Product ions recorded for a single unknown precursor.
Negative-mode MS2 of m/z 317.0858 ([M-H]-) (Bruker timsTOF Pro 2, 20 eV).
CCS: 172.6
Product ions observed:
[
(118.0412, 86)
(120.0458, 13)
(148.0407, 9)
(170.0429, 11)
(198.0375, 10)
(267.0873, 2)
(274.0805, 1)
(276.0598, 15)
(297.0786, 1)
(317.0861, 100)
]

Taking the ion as [M-H]-, the neutral mass is 317.0858 + 1.0073 = 318.0931 Da.
Mass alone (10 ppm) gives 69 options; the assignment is C15H12F2N4O2, error +0.8 ppm, RDBE 11.
So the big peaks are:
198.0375 C9H6F2NO2-, loss of C6H5N3
170.0429 C8H6F2NO-, loss of C7H5N3O
148.0407 C8H6NO2-, loss of C7H5F2N3
120.0458 C7H6NO-, loss of C8H5F2N3O
118.0412 C6H4N3-, loss of C9H7F2NO2
Annotation: O=C(NCc1cccc(OC(F)F)c1)c1cnn2ncccc12, C15H12F2N4O2
